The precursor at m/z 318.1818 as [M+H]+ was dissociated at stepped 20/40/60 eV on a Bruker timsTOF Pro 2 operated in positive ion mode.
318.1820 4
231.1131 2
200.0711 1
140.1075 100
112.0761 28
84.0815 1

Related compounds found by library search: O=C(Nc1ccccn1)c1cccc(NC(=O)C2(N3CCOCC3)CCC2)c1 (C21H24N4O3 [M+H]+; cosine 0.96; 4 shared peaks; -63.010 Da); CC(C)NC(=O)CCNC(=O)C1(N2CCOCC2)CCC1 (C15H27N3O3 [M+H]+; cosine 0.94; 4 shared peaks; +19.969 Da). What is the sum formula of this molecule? C17H23N3O3. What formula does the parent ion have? C17H24N3O3+. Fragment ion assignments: 140.1075 C8H14NO+; 112.0761 C6H10NO+. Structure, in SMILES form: CNC(=O)c1cccc(NC(=O)C2(N3CCOCC3)CCC2)c1.
